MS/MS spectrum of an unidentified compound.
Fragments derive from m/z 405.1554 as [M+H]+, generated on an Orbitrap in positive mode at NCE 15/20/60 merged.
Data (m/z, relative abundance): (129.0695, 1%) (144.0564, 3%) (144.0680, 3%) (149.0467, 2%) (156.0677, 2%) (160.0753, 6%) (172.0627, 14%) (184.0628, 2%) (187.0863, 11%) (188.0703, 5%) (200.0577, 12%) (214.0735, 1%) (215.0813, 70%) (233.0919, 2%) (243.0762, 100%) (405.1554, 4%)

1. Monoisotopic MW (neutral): 404.1485
2. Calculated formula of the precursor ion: C22H21N4O4+
3. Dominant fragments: 215.0813 C12H11N2O2+, 200.0577 C11H8N2O2+, 188.0703 C11H10NO2+, 187.0863 C11H11N2O+, 172.0627 C10H8N2O+
4. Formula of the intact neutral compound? C22H20N4O4
5. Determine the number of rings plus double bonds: 15
6. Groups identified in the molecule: methoxy; benzene ring
7. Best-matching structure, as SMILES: CCOc1ccc(-c2noc(Cn3nc(-c4cccc(OC)c4)ccc3=O)n2)cc1
8. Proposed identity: 2-{[3-(4-ETHOXYPHENYL)-1,2,4-OXADIAZOL-5-YL]METHYL}-6-(3-METHOXYPHENYL)-2,3-DIHYDROPYRIDAZIN-3-ONE
